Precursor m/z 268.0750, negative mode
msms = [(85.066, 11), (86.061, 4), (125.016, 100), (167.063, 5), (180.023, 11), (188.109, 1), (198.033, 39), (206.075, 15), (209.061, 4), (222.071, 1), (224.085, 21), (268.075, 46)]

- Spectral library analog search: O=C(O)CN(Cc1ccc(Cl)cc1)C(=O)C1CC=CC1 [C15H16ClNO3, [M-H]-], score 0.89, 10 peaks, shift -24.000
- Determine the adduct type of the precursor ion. [M-H]-
- Which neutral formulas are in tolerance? C13H16ClNO3 (+1.5 ppm), C14H11F4N (-1.8 ppm), C11H12FN3O4 (+4.1 ppm), C11H12F5NO (-6.1 ppm), C6H10F3N7O2 (-9.4 ppm); 24 CHNOPSFCl formulas within 10 ppm
- Empirical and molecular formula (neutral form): C13H16ClNO3
- Which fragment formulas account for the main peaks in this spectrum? 224.085 C12H15ClNO-, 209.061 C11H12ClNO-, 206.075 C12H13ClN-, 198.033 C9H9ClNO2-, 180.023 C9H7ClNO-, 125.016 C7H6Cl-, 86.061 C4H8NO-, 85.066 C5H9O-
- What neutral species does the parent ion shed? CO2 (carbon dioxide) to 224.085
- What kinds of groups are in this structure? carboxylic acid; amide; benzene ring; aryl chloride
- Give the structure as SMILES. CC(C)C(=O)N(CC(=O)O)Cc1ccc(Cl)cc1
- Which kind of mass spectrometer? Bruker timsTOF Pro 2
- CE: 20 eV
